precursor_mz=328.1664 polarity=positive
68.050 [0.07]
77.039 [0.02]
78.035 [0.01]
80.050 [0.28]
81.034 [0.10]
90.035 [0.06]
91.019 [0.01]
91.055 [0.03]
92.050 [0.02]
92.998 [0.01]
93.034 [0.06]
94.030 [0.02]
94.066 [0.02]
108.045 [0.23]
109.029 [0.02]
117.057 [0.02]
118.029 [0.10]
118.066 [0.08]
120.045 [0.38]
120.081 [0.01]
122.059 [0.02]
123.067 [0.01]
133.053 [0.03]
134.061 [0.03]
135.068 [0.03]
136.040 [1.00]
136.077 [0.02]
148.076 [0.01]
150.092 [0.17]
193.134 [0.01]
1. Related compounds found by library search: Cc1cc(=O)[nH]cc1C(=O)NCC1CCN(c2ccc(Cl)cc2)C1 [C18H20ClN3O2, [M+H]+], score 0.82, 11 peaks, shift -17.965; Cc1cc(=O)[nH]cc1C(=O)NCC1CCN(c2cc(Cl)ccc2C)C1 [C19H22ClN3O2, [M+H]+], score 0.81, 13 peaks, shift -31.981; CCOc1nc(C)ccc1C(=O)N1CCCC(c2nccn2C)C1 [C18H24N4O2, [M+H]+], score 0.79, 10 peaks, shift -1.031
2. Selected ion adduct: [M+H]+
3. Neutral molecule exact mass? 327.1583
4. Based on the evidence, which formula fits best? C18H21N3O3
5. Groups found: amide; methoxy; aniline nitrogen; benzene ring; pyridine; piperazine
6. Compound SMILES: COc1ccccc1N1CCN(C(=O)c2c[nH]c(=O)cc2C)CC1
7. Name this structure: 5-[4-(2-methoxyphenyl)piperazine-1-carbonyl]-4-methyl-1,2-dihydropyridin-2-one
8. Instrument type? Bruker timsTOF Pro 2
9. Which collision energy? 60 eV
10. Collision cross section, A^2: 183.2
